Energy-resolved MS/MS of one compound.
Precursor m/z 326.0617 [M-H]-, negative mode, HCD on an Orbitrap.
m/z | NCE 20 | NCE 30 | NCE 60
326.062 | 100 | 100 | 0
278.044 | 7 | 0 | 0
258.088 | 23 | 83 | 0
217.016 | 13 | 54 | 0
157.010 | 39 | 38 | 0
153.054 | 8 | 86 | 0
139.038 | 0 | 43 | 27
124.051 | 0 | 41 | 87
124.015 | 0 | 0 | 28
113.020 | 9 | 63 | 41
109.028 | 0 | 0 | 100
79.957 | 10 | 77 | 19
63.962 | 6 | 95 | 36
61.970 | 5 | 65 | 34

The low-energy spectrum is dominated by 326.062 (C13H13FN3O4S-), the high-energy spectrum by 109.028 (C4H3N3O-).
Q: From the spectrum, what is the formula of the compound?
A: C13H14FN3O4S
Q: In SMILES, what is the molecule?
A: O=S(=O)(Cc1ccccc1F)Nc1cnc(OC)nc1OC
